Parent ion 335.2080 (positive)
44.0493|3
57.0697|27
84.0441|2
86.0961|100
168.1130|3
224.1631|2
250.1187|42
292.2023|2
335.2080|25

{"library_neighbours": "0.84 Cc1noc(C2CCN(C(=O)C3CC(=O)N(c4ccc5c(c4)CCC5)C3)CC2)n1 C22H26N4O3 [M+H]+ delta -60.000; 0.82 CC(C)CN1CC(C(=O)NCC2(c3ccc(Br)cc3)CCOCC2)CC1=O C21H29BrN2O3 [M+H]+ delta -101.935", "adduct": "[M+H]+", "neutral_mass": "334.2005", "formula": "C17H26N4O3", "smiles": "O=C1CC(C(=O)N2CCC(Cc3ncon3)CC2)CN1CC(C)C", "instrument": "Orbitrap ID-X", "collision_energy": "stepped or merged NCE 20/30/60"}
